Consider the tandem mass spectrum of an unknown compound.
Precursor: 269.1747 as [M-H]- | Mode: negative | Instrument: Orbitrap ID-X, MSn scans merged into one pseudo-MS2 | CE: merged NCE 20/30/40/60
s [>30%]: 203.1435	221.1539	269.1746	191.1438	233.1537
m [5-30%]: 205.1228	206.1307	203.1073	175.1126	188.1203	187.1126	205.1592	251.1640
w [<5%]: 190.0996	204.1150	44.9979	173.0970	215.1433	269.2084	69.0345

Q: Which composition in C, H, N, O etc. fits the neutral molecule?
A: C15H26O4
Q: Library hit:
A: 12-Hydroxy-6-epi-albrassitriol
Q: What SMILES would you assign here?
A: CC1(C)CCCC2(C)C1C(O)C=C(CO)C2(O)CO
